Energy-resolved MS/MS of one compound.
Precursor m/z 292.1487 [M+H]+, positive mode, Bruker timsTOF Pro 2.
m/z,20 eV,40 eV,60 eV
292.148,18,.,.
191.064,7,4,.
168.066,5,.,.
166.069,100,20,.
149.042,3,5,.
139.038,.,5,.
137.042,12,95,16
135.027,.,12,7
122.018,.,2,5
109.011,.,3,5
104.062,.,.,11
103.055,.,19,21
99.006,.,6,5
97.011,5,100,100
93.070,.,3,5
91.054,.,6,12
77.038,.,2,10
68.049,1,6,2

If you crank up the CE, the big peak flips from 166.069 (C9H12NS+) to 97.011 (C5H5S+).
1. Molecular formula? C15H21N3OS
2. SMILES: c1cscc1C1CCCN1Cc1noc(C(C)(C)C)n1
3. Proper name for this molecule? 5-tert-butyl-3-{[2-(thiophen-3-yl)pyrrolidin-1-yl]methyl}-1,2,4-oxadiazole
